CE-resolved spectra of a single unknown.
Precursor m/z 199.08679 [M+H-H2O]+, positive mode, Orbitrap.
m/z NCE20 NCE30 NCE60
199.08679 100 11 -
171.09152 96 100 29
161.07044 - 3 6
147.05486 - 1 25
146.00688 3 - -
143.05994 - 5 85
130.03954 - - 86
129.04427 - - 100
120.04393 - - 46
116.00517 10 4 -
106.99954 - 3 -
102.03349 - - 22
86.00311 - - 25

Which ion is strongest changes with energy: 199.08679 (C12H11N2O+) at the low end, 129.04427 (C8H5N2+) at the high end.
formula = C12H12N2O2
smiles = CC(Cc1cnc2ccccc2n1)C(=O)O
